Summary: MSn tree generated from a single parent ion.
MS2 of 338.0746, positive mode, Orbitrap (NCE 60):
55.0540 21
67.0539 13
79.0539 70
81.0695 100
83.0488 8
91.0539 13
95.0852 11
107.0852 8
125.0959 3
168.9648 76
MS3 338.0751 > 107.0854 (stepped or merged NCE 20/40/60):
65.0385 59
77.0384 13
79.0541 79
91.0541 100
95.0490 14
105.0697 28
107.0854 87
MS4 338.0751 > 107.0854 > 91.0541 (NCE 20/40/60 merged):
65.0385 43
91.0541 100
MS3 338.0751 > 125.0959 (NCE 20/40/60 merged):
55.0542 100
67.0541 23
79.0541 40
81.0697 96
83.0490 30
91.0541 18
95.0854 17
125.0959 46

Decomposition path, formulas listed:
C16H21BrNO2+ -(C8H10BrNO2)-> C8H11+ -(CH4)-> C7H7+
C16H21BrNO2+ -(C8H8BrNO)-> C8H13O+
ADDUCT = [M+H]+
FORMULA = C16H20BrNO2
SMILES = O=C(Cc1ccc(Br)cc1)NC1CCC12CCOCC2
